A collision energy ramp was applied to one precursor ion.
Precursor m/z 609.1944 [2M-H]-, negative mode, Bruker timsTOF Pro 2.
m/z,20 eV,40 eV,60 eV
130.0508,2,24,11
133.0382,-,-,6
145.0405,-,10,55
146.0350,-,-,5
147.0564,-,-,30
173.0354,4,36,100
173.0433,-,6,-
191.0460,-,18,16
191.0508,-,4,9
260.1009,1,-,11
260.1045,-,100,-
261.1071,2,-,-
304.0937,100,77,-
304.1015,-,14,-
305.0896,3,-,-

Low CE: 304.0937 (C14H14N3O5-) most intense. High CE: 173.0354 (C9H5N2O2-) most intense.
- Elemental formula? C14H15N3O5
- SMILES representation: O=C(O)C1COCCN1C(=O)Cn1c(=O)[nH]c2ccccc21
